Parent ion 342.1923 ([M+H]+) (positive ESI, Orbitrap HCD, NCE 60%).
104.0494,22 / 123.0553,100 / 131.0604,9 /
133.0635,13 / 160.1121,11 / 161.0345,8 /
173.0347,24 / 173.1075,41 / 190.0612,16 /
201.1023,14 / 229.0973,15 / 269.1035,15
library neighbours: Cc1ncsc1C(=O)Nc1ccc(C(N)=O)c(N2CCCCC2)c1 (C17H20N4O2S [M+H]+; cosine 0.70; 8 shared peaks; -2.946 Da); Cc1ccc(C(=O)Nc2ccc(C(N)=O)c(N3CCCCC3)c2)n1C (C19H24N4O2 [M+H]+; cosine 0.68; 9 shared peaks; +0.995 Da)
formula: C18H23N5O2
smiles: Cc1cc(C(=O)Nc2ccc(C(N)=O)c(N3CCCCC3)c2)n(C)n1
